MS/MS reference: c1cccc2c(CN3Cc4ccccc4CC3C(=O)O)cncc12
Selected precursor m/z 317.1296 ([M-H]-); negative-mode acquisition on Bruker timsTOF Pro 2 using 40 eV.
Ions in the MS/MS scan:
strong (>30%): 142.065 [C10H8N-]
medium (5-30%): 128.050 [C9H6N-] 130.067 [C9H8N-]
weak (<5%): 167.058 [C11H7N2-]
Ion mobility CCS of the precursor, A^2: 178.7
